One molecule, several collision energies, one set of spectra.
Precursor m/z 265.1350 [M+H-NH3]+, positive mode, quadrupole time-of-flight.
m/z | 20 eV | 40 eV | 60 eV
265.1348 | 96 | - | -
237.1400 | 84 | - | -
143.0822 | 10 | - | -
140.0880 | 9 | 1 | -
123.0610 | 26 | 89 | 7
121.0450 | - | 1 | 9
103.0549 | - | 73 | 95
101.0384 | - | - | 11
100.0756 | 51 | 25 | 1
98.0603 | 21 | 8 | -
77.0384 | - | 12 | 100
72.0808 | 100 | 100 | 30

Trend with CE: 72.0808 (C4H10N+) dominant early, 77.0384 (C6H5+) dominant late.
fragments: 237.1400 C13H18FN2O+, 143.0822 C6H11N2O2+, 123.0610 C8H8F+, 101.0384 C8H5+, 100.0756 C5H10NO+, 98.0603 C5H8NO+, 77.0384 C6H5+, 72.0808 C4H10N+
formula: C14H20FN3O2
smiles: CC(C)(CNC(=O)NCCc1cccc(F)c1)C(N)=O
